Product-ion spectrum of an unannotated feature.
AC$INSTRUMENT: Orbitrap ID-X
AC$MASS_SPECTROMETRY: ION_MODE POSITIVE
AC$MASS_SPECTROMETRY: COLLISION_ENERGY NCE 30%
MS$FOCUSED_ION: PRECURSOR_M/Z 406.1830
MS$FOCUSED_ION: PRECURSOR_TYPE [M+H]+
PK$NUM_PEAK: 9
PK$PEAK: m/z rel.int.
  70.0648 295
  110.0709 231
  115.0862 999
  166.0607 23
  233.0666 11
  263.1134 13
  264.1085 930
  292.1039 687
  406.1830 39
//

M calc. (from [M+H]+): 406.1830 - 1.0073 = 405.1757 Da
Taking C17H23N7O5 from the 55 candidates at 5 ppm (-0.8 ppm error, RDBE 10).
With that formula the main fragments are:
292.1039 C12H14N5O4+, loss of C5H10N2O
264.1085 C11H14N5O3+, loss of C6H10N2O2
115.0862 C5H11N2O+, loss of C12H13N5O4
110.0709 C5H8N3+, loss of C12H16N4O5; histidine immonium
70.0648 C4H8N+, loss of C13H16N6O5; pyrrolinium (proline/pyrrolidine immonium)
Assign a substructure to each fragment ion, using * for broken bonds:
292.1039 *C(=O)C(Cc1cnc[nH]1)NC(=O)C1CC(=O)N(C)C(=O)N1
264.1085 *C(Cc1cnc[nH]1)NC(=O)C1CC(=O)N(C)C(=O)N1
115.0862 *N1CCCC1C(N)=O
110.0709 *NC(*)Cc1cnc[nH]1
The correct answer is Taltirelin, C17H23N7O5, SMILES CN1C(=O)CC(C(=O)NC(Cc2cnc[nH]2)C(=O)N2CCCC2C(N)=O)NC1=O.
Positional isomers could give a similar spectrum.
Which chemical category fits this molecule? Organic acids and derivatives > Carboxylic acids and derivatives > Amino acids, peptides, and analogues
